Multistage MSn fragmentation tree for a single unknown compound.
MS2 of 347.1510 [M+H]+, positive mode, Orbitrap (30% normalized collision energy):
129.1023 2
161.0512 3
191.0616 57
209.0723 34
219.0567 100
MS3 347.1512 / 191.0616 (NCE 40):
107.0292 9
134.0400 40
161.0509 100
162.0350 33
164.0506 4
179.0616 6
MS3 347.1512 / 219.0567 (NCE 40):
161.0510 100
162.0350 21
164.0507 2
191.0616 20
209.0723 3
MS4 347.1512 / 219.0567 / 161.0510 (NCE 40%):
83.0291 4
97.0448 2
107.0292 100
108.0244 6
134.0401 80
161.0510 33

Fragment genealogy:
C17H20FN4O3+, minus C7H12N2O2 gives C10H8FN2O+
C17H20FN4O3+, minus C6H12N2O gives C11H8FN2O2+, minus C2H2O2 gives C9H6FN2+
- MolecularFormula: C17H19FN4O3
- Tentative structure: c1(C)cc2c(=O)n(CC(=O)N3CCN(C(C)=O)CC3)cnc2cc1F
